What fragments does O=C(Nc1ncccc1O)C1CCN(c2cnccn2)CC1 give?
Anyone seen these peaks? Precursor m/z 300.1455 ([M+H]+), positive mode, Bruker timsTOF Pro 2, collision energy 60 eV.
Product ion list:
high (over 30%) | 79.030; 108.057; 111.057; 134.072
mid (5 to 30%) | 81.046; 93.046; 93.058; 94.030; 107.061; 120.057; 146.072; 162.103
